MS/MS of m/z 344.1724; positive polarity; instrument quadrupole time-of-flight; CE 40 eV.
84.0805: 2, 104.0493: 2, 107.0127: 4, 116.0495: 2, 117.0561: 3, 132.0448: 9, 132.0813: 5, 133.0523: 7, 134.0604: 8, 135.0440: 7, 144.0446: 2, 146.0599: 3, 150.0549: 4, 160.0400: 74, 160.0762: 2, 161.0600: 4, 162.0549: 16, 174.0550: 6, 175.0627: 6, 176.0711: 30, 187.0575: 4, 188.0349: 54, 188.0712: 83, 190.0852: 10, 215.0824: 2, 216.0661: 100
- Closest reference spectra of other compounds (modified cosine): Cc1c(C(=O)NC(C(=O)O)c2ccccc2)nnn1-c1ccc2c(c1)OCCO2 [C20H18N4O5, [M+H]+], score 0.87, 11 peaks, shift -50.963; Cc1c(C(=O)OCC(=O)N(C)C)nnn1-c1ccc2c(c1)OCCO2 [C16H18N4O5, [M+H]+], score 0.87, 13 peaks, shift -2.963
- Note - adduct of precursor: [M+H]+
- What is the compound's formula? C17H21N5O3
- Which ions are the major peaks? 175.0627 C8H7N4O+, 135.0440 C8H7O2+, 107.0127 C6H3O2+
- SMILES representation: Cc1c(C(=O)NCC(N)C2CC2)nnn1-c1ccc2c(c1)OCCO2
